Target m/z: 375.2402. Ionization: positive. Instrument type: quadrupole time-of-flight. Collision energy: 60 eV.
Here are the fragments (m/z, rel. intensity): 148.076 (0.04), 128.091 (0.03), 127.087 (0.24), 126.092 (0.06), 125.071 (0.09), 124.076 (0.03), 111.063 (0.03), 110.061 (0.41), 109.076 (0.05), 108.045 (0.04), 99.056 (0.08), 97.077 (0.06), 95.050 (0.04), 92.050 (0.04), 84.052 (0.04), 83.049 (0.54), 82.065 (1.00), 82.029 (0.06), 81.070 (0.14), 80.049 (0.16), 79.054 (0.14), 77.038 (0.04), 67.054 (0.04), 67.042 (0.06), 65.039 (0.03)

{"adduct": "[M+H]+", "formula": "C20H30N4O3", "name": "N-[(1R,5S)-bicyclo[3.1.0]hexan-6-yl]-4-{[3-(oxan-4-yl)-1,2,4-oxadiazol-5-yl]methyl}piperidine-1-carboxamide", "smiles": "O=C(NC1C2CCCC21)N1CCC(Cc2nc(C3CCOCC3)no2)CC1"}
